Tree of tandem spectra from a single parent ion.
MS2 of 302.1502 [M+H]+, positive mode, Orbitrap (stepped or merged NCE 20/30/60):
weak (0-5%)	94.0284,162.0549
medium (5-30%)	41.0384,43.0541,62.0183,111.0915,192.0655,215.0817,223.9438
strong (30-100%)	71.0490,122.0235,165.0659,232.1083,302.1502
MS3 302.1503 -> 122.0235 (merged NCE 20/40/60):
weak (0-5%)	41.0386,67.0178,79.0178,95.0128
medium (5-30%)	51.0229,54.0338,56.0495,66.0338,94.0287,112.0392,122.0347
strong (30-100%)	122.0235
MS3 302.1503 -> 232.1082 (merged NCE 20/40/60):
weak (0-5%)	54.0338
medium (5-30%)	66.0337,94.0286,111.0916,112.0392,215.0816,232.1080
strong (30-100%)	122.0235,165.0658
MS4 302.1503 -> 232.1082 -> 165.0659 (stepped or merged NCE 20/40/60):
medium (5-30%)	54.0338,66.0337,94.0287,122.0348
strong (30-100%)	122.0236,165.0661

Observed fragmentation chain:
C16H20N3O3+ -(C10H16N2O)-> C6H4NO2+
C16H20N3O3+ -(C4H6O)-> C12H14N3O2+ -(C4H5N)-> C8H9N2O2+
1. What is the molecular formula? C16H19N3O3
2. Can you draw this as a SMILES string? O=C(NCCn1cccc1)c1ccc(OC2CCOC2)nc1
